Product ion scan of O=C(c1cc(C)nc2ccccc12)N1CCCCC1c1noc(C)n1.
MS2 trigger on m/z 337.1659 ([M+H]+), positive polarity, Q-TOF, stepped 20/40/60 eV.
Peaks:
337.1668 <999>; 143.0732 <431>; 142.0657 <395>; 170.0604 <259>; 253.1343 <140>; 115.0550 <97>; 185.0712 <55>; 212.0827 <50>
